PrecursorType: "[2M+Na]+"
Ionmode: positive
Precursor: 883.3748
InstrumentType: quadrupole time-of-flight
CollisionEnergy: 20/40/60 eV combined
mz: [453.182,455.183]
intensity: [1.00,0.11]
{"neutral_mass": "430.1926", "formula": "C23H30N2O4S"}
